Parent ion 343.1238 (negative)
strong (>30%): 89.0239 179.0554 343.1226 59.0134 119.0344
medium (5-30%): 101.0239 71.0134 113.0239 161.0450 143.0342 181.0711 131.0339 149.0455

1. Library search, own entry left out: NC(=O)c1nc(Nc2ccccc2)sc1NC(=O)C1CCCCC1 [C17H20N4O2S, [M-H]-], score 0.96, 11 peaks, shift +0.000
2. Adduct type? [M-H]-
3. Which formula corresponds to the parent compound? C12H24O11
4. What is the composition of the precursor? C12H23O11-
5. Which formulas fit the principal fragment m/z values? 179.0554 C6H11O6-, 119.0344 C4H7O4-, 101.0239 C4H5O3-, 89.0239 C3H5O3-, 59.0134 C2H3O2-
6. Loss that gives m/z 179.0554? C6H12O5
7. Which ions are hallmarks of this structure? 113.0239 = hexuronic-acid or hexose ring fragment; 59.0134 = acetate or sugar cross-ring ion
8. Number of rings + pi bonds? 1
9. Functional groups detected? alcohol, glycoside
10. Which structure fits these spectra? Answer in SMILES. OCC(O)C(O)C(OC1OC(CO)C(O)C(O)C1O)C(O)CO
11. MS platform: Orbitrap ID-X
12. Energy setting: stepped or merged NCE 20/30/60
